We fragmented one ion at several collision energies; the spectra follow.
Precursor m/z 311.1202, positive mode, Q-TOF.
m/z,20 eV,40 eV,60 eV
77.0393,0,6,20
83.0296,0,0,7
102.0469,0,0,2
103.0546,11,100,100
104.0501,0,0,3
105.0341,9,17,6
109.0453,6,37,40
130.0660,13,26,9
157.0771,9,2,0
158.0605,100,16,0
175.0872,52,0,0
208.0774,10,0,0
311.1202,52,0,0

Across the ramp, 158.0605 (C10H8NO+) is the base peak at the low end and 103.0546 (C8H7+) at the high end.
- Note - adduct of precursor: [M+H]+
- Best-fit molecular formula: C18H15FN2O2
- Compound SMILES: O=C(Cc1ccccc1F)NCc1coc(-c2ccccc2)n1
